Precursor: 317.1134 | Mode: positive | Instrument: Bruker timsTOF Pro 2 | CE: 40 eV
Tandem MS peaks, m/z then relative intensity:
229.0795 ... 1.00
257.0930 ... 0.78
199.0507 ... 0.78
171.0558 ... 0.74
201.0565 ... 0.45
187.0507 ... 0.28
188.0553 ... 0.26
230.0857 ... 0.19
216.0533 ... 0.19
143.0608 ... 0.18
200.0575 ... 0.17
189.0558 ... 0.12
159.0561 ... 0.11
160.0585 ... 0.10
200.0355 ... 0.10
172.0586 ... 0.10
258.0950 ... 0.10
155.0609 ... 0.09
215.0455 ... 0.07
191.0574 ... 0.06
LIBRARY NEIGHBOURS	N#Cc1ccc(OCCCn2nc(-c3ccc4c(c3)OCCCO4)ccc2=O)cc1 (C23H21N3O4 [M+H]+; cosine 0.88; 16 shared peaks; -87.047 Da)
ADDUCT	[M+H]+
NEUTRAL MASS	316.1059
FORMULA	C16H16N2O5
PRECURSOR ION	C16H17N2O5+
FRAGMENTS	257.0930 C14H13N2O3+; 216.0533 C11H8N2O3+; 199.0507 C11H7N2O2+; 187.0507 C10H7N2O2+; 171.0558 C10H7N2O+
SMILES	COC(=O)Cn1nc(-c2ccc3c(c2)OCCCO3)ccc1=O
